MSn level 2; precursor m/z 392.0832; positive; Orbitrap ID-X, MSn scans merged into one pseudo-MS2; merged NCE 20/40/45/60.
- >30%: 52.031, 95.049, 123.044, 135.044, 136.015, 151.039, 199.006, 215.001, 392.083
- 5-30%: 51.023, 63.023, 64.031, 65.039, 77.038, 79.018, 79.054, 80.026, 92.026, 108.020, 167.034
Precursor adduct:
[M+H]+
Proposed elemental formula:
C15H21NO7S2
Structure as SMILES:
COc1ccc(S(=O)(=O)N2CCCC(S(C)(=O)=O)CC2)cc1C(=O)O
